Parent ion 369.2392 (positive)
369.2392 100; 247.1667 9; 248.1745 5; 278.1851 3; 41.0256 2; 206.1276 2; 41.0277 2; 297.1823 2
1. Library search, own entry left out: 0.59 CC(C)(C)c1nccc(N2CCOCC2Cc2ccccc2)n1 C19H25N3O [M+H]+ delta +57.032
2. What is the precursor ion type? [M+H]+
3. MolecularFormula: C20H28N6O
4. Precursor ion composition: C20H29N6O+
5. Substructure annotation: alcohol, benzene ring, imidazole, pyrimidine
6. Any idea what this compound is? Aftin-4
7. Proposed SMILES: CCC(CO)Nc1nc(N(C)Cc2ccccc2)c2ncn(C(C)C)c2n1
8. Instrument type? Orbitrap ID-X
9. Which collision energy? 20% (normalized)
